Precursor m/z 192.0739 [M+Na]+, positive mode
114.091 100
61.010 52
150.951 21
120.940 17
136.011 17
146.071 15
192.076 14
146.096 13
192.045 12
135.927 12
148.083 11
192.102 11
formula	C7H11N3O2
fragments	148.083 C6H11N3Na+, 136.011 C3H3N3NaO2+
neutral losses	CO2 (carbon dioxide) to 148.083, C4H8 (butene) to 136.011
smiles	CC(C)(C)n1cc(C(=O)O)nn1
instrument	Orbitrap ID-X
collision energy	NCE 30
